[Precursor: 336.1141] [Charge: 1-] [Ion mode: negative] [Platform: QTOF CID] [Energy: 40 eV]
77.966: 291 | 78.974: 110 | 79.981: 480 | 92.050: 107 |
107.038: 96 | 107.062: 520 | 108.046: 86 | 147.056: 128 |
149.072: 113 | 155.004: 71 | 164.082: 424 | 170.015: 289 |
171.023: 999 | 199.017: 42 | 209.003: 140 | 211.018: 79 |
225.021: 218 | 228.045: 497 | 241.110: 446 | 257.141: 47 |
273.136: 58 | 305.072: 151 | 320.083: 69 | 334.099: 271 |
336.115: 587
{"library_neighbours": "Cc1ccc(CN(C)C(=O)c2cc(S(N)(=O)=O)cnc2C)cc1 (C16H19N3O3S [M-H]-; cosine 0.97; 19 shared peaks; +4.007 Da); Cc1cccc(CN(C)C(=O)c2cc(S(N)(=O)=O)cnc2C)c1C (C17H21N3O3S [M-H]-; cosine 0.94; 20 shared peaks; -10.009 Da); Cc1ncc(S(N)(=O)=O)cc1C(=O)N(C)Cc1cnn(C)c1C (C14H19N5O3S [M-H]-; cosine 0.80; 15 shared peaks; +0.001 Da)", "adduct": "[M-H]-", "candidate_formulas": "C12H13F2N9O (+0.8 ppm), C14H19N5O3S (+1.5 ppm), C20H20NO2P (-5.3 ppm); 62 CHNOPSFCl formulas within 10 ppm", "formula": "C14H19N5O3S", "smiles": "C(C)n1cc(CN(C)C(=O)c2cc(S(N)(=O)=O)cnc2C)cn1"}
